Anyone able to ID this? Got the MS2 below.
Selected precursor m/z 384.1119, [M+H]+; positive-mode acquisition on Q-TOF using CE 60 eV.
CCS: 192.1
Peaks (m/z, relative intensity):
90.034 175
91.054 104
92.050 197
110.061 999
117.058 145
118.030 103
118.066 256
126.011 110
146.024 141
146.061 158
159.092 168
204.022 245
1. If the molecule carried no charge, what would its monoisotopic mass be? 383.1037
2. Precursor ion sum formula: C20H19ClN3O3+
3. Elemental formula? C20H18ClN3O3
4. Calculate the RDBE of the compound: 13
5. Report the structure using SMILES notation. c1(NC(=O)c2cccc(NC(=O)Cc3c(C)noc3C)c2)ccc(Cl)cc1
